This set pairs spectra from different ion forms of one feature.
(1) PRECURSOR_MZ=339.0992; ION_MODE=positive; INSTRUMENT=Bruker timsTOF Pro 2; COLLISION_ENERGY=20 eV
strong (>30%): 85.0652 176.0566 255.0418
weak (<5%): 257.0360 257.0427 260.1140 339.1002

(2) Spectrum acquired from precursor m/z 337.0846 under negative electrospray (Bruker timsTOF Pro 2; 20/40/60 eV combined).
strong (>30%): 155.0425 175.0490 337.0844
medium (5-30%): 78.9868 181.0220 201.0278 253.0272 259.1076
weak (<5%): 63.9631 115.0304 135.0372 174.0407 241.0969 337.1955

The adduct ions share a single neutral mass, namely 338.0919 from 339.0992 as [M+H]+; 338.0919 from 337.0846 as [M-H]-.
Question: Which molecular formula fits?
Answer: C13H17F3N2O3S
Question: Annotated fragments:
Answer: from the [M+H]+ precursor, 255.0418 C8H10F3N2O2S+; 85.0652 C5H9O+
Question: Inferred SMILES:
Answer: CC(C)CC(=O)Nc1cc(C(F)(F)F)ccc1NS(C)(=O)=O
